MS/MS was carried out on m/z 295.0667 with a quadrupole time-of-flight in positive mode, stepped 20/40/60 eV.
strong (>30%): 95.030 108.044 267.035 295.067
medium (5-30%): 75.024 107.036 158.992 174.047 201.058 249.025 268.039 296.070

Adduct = [M+H]+
Neutral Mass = 294.0587
Formula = C12H11FN4O2S
Fragments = 267.035 C10H8FN4O2S+, 249.025 C10H6FN4OS+, 158.992 C6H4FO2S+, 95.030 C6H4F+
Smiles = CCn1ncc(C#N)c1NS(=O)(=O)c1ccccc1F
